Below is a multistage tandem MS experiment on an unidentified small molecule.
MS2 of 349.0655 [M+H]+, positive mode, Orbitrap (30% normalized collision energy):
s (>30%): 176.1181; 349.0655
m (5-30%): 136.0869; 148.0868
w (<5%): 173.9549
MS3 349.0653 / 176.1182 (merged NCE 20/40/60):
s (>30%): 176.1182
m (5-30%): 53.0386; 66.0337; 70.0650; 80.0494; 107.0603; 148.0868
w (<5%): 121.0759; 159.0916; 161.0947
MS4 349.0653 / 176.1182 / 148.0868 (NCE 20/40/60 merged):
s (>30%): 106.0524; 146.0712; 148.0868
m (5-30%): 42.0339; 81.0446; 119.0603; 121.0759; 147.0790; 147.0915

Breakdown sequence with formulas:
C15H18BrN4O+, minus C5H4BrNO gives C10H14N3+, minus C2H4 gives C8H10N3+
{"formula": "C15H17BrN4O", "smiles": "Cc1ncnc(N2CCC(Oc3ccncc3Br)C2)c1C"}
